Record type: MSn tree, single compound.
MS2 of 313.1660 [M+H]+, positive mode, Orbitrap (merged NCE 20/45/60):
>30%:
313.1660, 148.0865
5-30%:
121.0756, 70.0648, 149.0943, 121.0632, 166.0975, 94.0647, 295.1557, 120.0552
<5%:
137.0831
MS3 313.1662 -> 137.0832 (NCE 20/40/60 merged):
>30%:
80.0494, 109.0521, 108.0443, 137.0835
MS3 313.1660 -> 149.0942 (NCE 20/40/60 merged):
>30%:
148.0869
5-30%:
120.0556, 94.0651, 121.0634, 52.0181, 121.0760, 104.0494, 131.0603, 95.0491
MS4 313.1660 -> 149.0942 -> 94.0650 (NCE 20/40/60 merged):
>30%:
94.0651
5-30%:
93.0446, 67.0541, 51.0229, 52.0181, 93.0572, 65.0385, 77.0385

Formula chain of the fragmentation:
C17H21N4O2+ -(C9H10N3O)-> C8H11NO+
C17H21N4O2+ -(C9H10NO2)-> C8H11N3+ -(C2H3N2)-> C6H8N+
Q: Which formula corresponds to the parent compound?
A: C17H20N4O2
Q: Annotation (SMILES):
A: CCOc1ccc(NC(=O)c2cncc(N3CCCC3)n2)cc1
